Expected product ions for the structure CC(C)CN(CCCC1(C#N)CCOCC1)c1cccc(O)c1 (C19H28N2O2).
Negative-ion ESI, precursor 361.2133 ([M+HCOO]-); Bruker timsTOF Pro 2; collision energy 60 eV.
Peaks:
{120.0449(100) C7H6NO-|164.1072(10) C10H14NO-|134.0605(6) C8H8NO-|315.2004(3)|107.0384(3) C6H5NO-|92.0286(3) C6H4O-|151.0289(2)}
Collision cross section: 271.0
